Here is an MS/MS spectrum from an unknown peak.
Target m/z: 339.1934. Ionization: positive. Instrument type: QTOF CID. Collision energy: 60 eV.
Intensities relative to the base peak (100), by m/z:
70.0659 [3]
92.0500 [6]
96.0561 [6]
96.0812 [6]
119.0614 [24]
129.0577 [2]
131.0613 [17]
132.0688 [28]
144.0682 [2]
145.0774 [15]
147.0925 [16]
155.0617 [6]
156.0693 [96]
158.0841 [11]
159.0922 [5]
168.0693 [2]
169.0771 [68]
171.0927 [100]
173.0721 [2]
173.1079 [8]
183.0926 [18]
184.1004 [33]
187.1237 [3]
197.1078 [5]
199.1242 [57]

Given [M+H]+, one obtains M = 339.1934 - 1.0073 = 338.1861 Da.
At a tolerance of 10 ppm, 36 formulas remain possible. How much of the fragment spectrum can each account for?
C15H23FN6O2 -1.6 ppm, 82%
C18H22N6O +1.8 ppm, 100%
C16H27N4O2P -3.1 ppm, 82%
C15H26N6OS -8.2 ppm, 82%
C18H27FN2OS +9.8 ppm, 81%
Best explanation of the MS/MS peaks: C18H22N6O (+1.8 ppm, RDBE 11).
Fragment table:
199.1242 C13H15N2+, loss of C5H8N4O
184.1004 C12H12N2+, loss of C6H11N4O
183.0926 C12H11N2+, loss of C6H12N4O
171.0927 C11H11N2+, loss of C7H12N4O
169.0771 C11H9N2+, loss of C7H14N4O
156.0693 C10H8N2+, loss of C8H15N4O
132.0688 C8H8N2+, loss of C10H15N4O
131.0613 C8H7N2+, loss of C10H16N4O
119.0614 C7H7N2+, loss of C11H16N4O
Fragmentation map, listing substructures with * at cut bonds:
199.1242 *CCCC(*)c1nc2ccccc2n1CC
184.1004 *CCC(*)c1nc2ccccc2n1CC
183.0926 *CCC(*)c1nc2ccccc2n1CC
171.0927 *CC(*)c1nc2ccccc2n1CC
Output: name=1-[2-(1-ethyl-1H-1,3-benzodiazol-2-yl)pyrrolidin-1-yl]-2-(1H-1,2,4-triazol-1-yl)propan-1-one; formula=C18H22N6O; smiles=CCn1c(C2CCCN2C(=O)C(C)n2cncn2)nc2ccccc21
